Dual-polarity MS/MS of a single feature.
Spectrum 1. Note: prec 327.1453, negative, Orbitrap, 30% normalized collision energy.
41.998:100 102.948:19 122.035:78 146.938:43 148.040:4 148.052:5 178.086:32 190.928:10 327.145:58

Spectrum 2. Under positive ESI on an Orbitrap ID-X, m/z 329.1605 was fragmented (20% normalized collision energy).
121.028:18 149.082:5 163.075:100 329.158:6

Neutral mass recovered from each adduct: 328.1526 from 327.1453 as [M-H]-, 328.1532 from 329.1605 as [M+H]+.
Formula	C17H20N4O3
Fragments	from the [M-H]- precursor, 148.052 C7H6N3O-, 148.040 C8H6NO2-, 41.998 CNO-
Smiles	n1ccncc1C(=O)NCCNC(=O)c1ccc(OC(C)C)cc1
Name	N-{2-[(4-isopropoxybenzoyl)amino]ethyl}-2-pyrazinecarboxamide
